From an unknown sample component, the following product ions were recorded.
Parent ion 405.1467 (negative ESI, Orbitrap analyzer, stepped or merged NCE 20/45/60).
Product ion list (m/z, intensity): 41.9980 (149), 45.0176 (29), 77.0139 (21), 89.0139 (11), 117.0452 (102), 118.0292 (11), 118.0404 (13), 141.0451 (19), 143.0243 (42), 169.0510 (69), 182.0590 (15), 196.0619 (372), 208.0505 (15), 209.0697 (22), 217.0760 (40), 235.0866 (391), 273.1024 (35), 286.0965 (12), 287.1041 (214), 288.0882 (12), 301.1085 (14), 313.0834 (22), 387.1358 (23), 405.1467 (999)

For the [M-H]- case the neutral comes to 405.1467 + 1.0073 = 406.1540 Da.
Candidates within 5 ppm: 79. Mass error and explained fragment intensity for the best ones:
C20H23FN2O6 -0.1 ppm, 91%
C24H18N6O -0.6 ppm, 98%
C16H22N8O3S +1.0 ppm, 80%
C16H20ClFN10 -1.3 ppm, 74%
C21H27FN2OS2 -2.2 ppm, 89%
Highest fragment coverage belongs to C24H18N6O, which deviates by -0.6 ppm and has RDBE 19.
Which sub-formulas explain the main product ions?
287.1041 C16H11N6-, loss of C8H6O
196.0619 C10H6N5-, loss of C14H11NO
41.9980 CNO-, loss of C23H17N5; cyanate
Structure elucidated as Cc1ccccc1C(=O)Nc1ccc(-c2ccc3nnc(-c4ccccn4)n3n2)cc1; its formula is C24H18N6O.
